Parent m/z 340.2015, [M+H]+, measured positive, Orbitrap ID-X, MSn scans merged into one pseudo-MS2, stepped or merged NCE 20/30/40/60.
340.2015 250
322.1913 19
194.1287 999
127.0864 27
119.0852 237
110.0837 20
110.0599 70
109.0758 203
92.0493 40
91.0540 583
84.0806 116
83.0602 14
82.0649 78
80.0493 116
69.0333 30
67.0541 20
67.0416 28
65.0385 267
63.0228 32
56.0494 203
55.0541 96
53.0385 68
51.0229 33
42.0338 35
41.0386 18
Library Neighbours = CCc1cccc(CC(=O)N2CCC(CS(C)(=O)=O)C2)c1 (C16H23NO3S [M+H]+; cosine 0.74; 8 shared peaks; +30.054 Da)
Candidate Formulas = C15H26ClN7 (+1.2 ppm), C20H25N3O2 (-1.3 ppm), C15H25F4N3O (+2.5 ppm), C13H25N9S (-3.4 ppm), C15H28F3N3S (-4.1 ppm); 14 CHNOPSFCl formulas within 5 ppm
Formula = C20H25N3O2
Diagnostic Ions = 91.0540 = benzyl/tropylium; 84.0806 = tetrahydropyridinium (piperidine type)
Groups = amide; benzene ring; piperidine
Smiles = CCC(C(=O)N1CCC(c2nnc(C3CC3)o2)CC1)c1ccccc1
